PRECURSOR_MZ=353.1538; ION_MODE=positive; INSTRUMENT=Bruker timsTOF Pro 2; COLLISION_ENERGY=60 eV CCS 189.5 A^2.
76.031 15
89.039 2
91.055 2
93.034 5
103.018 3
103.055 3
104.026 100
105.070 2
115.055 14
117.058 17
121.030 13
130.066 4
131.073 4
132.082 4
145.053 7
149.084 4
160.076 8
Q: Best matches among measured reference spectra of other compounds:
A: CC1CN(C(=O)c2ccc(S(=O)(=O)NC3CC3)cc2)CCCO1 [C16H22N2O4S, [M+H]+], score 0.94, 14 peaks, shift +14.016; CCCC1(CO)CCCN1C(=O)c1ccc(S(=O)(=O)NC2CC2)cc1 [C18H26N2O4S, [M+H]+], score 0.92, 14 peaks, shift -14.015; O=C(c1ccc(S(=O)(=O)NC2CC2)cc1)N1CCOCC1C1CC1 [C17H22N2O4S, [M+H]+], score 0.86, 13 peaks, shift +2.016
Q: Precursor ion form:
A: [M+H]+
Q: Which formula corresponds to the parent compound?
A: C17H24N2O4S
Q: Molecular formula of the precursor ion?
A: C17H25N2O4S+
Q: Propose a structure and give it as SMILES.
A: CCN(CC1CCCO1)C(=O)c1ccc(S(=O)(=O)NC2CC2)cc1
